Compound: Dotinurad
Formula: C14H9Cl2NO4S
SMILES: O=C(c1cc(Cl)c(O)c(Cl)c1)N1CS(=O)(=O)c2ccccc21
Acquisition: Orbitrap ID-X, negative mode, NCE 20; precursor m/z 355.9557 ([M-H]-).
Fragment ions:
+++ (30-100%): [159.9480	203.9376	355.9545 [C14H8Cl2NO4S-]]
++ (5-30%): [168.0116 [C7H6NO2S-]]
+ (0-5%): [175.9428	188.9506 [C7H3Cl2O2-]	325.9440 [C13H6Cl2NO3S-]]
